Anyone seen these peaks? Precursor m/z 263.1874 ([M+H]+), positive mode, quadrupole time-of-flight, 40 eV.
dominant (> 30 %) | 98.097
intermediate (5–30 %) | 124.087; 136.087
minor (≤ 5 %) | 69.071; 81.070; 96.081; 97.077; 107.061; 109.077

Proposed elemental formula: C14H22N4O
Predicted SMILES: CC(=O)N1CCC(CNc2nc(C)cnc2C)CC1
What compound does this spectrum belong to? 1-(4-{[(3,6-dimethylpyrazin-2-yl)amino]methyl}piperidin-1-yl)ethan-1-one
